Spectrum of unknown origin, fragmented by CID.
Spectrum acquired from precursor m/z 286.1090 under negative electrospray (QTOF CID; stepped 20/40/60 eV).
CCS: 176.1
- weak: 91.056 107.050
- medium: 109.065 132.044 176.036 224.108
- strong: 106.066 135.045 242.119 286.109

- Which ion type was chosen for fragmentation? [M-H]-
- Which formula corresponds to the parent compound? C16H17NO4
- List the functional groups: carboxylic acid, amide, benzene ring, furan
- Structural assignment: CCc1cc(C)c(C(=O)Nc2cc(C(=O)O)ccc2C)o1
